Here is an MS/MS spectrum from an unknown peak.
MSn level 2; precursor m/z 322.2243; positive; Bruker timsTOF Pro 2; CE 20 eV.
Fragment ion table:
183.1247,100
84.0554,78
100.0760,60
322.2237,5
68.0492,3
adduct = [M+H]+
formula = C16H27N5O2
smiles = COC1CC(c2nncn2C)N(C(=O)NC(C)C2CCCC2)C1
name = (2S,4R)-N-[(1S)-1-cyclopentylethyl]-4-methoxy-2-(4-methyl-4H-1,2,4-triazol-3-yl)pyrrolidine-1-carboxamide
